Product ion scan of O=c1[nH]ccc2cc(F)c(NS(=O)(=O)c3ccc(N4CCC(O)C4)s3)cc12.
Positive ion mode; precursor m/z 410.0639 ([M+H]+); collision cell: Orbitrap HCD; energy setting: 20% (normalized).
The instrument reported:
MZ: 346.1035 259.0344 169.0558 168.0481
Height: 77 21 1000 27
label: - - [C8H11NOS+] [C8H10NOS+]
